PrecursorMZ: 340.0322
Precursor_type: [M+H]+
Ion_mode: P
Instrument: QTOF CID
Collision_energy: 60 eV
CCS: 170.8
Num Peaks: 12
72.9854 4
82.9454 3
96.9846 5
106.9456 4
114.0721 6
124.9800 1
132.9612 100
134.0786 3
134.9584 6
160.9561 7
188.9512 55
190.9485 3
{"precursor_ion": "C13H14Cl2F2NO3+", "fragments": "160.9561 C6H3Cl2O+; 134.0786 C6H10F2N+; 114.0721 C6H9FN+", "formula": "C13H13Cl2F2NO3", "rdbe": "6", "smiles": "C1CC(O)(C(F)F)CCN1C(=O)c1cc(Cl)cc(Cl)c1O"}
